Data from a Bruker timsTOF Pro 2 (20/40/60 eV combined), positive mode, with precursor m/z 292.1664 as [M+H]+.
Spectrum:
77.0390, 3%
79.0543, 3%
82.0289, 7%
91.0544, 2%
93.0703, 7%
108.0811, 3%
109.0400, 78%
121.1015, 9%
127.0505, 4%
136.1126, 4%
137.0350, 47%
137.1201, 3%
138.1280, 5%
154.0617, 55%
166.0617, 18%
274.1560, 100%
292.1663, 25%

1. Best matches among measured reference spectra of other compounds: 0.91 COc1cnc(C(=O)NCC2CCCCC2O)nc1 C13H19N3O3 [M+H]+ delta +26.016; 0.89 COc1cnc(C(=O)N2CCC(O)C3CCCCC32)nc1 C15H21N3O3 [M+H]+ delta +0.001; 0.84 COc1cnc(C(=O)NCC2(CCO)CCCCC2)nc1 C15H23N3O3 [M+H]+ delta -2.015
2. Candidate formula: C15H21N3O3
3. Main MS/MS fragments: 274.1560 C15H20N3O2+; 154.0617 C6H8N3O2+; 109.0400 C5H5N2O+
4. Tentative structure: O=C(c1ncc(OC)cn1)N1CCC2(O)CCCCC2C1
